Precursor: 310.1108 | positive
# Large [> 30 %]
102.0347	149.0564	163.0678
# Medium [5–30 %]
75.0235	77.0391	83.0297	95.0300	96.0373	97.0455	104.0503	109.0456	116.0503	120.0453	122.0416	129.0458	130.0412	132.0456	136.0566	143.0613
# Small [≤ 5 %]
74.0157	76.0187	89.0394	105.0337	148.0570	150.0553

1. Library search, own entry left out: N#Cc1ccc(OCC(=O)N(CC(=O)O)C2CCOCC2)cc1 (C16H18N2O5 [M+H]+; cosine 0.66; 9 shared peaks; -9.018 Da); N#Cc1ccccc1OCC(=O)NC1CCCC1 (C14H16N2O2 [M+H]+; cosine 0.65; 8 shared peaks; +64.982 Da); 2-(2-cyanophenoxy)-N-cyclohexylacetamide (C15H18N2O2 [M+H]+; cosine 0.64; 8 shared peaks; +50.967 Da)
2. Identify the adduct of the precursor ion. [M+H]+
3. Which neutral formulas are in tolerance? C8H19N7O2S2 (-2.1 ppm), C16H12FN5O (+3.0 ppm), C13H18F3NO2S (+8.1 ppm); 40 CHNOPSFCl formulas within 10 ppm
4. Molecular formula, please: C16H12FN5O
5. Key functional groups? nitrile, benzene ring, aryl fluoride
6. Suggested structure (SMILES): Cc1ccc(F)c(-n2nnnc2COc2ccccc2C#N)c1
7. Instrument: Bruker timsTOF Pro 2
8. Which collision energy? 60 eV
9. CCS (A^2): 168.3
